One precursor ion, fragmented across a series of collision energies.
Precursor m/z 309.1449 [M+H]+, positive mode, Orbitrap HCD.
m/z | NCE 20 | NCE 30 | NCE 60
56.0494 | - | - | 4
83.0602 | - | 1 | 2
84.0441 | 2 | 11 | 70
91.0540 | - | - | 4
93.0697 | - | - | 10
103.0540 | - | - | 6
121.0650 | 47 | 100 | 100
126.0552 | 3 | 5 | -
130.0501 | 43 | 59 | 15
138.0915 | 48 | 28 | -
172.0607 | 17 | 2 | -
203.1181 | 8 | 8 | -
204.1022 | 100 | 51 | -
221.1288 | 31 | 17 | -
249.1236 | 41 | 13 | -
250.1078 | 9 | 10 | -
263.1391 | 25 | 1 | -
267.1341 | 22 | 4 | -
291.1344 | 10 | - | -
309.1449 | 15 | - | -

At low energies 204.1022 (C12H14NO2+) dominates the spectrum; 121.0650 (C8H9O+) does so at high energies.
Question: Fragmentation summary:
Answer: 291.1344 C15H19N2O4+; 267.1341 C13H19N2O4+; 263.1391 C14H19N2O3+; 250.1078 C13H16NO4+; 249.1236 C13H17N2O3+; 221.1288 C12H17N2O2+; 204.1022 C12H14NO2+; 172.0607 C7H10NO4+
Question: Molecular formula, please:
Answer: C15H20N2O5
Question: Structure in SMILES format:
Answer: CC(=O)NC(CCC(=O)O)C(=O)NCCc1ccc(O)cc1
